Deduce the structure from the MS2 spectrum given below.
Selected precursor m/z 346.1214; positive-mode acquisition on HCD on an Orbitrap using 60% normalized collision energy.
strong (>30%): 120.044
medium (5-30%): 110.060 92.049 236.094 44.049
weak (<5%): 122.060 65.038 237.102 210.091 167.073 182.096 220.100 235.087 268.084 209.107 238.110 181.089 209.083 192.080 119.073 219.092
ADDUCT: [M+H]+
FORMULA: C17H19N3O3S
SMILES: Cc1ccc(C(=O)N2CCc3ccc(S(=O)(=O)N(C)C)cc32)cn1
NAME: N,N-dimethyl-1-(6-methylpyridine-3-carbonyl)-2,3-dihydro-1H-indole-6-sulfonamide
